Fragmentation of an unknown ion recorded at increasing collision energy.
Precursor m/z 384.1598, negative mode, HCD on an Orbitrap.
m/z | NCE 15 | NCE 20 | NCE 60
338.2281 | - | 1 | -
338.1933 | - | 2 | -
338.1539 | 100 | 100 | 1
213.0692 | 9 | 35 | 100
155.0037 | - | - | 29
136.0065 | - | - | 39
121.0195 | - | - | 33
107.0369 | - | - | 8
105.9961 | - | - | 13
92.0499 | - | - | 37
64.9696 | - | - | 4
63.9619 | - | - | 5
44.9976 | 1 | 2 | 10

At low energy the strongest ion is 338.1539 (C16H24N3O3S-), but at high energy 213.0692 (C9H13N2O2S-) outgrows it.
1. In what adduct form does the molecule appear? [M+HCOO]-
2. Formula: C16H25N3O3S
3. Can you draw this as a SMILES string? CC(C)NS(=O)(=O)c1ccc(NC(=O)NC2CCCCC2)cc1
